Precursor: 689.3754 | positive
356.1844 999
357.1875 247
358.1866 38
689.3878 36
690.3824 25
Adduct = [2M+Na]+
Formula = C19H27NO4
Precursor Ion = C38H54N2NaO8+
Fragments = 356.1844 C19H27NNaO4+
Instrument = Bruker timsTOF Pro 2
Collision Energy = 20 eV
Ccs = 259.1
